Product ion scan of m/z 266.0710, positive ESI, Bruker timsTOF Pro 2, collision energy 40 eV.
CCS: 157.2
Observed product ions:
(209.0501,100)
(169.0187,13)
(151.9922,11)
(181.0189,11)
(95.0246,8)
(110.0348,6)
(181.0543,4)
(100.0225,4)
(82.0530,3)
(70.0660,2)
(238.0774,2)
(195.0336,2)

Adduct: [M+H]+
Exact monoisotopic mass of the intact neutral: 265.0633
Identify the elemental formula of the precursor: C10H12N5O2S+
Assigned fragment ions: 209.0501 C8H9N4OS+; 181.0189 C6H5N4OS+; 169.0187 C5H5N4OS+; 151.9922 C5H2N3OS+; 95.0246 C4H3N2O+
Interpret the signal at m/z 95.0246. C4H3N2O+
Which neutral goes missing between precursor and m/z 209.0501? C2H3NO
Proposed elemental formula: C10H11N5O2S
Total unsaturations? 8
Substructure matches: lactam; piperazine
Which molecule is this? 6-methyl-4-[5-(1,2-oxazol-3-yl)-1,3,4-thiadiazol-2-yl]piperazin-2-one
Deduced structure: CC1CN(c2nnc(-c3ccon3)s2)CC(=O)N1
